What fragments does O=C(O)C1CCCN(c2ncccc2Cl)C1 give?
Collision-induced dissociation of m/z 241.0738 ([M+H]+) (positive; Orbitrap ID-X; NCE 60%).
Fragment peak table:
- S 30-100%: 67.0542 [C5H7+], 130.0055, 141.0216 [C6H6ClN2+], 155.0371 [C7H8ClN2+], 167.0373 [C8H8ClN2+], 195.0685 [C10H12ClN2+]
- M 5-30%: 53.0387 [C4H5+], 55.0543 [C4H7+], 65.0386 [C5H5+], 102.9704, 128.0262, 129.0216 [C5H6ClN2+], 131.0605 [C8H7N2+], 153.0216 [C7H6ClN2+]
